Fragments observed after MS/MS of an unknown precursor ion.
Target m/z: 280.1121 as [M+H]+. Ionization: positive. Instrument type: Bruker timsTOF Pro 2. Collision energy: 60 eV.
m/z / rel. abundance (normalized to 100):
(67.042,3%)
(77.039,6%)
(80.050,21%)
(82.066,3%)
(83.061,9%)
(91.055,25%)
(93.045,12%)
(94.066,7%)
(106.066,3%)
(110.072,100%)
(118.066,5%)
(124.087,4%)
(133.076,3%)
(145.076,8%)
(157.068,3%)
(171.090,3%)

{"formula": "C13H17N3O2S", "name": "4-methyl-N-[3-(propan-2-yl)-1H-pyrazol-5-yl]benzene-1-sulfonamide", "smiles": "Cc1ccc(S(=O)(=O)Nc2cc(C(C)C)n[nH]2)cc1"}
